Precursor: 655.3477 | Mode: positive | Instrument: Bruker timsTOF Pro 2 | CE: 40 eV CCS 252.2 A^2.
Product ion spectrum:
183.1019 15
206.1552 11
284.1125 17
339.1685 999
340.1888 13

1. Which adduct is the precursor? [2M+Na]+
2. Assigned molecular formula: C18H24N2O3
3. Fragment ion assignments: 339.1685 C18H24N2NaO3+
4. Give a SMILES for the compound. O=C(NCc1ccccc1OCC1CC1)NC1CC2CCC1O2
